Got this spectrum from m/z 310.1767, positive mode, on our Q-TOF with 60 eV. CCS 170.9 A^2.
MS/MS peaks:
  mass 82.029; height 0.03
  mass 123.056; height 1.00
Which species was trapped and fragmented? [M+H]+. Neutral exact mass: 309.1689. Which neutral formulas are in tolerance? C15H23N3O4 (+1.8 ppm), C13H25F2N3OS (+2.5 ppm), C10H24ClN7O2 (+4.6 ppm), C10H21F2N7O2 (-9.9 ppm); 21 CHNOPSFCl formulas within 10 ppm. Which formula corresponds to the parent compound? C15H23N3O4. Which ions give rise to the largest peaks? 123.056 C6H7N2O+. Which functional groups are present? carboxylic acid, amide, pyrazole. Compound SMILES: CCOC1CC(NC(=O)c2cn(C)nc2C)(C(=O)O)C1(C)C.
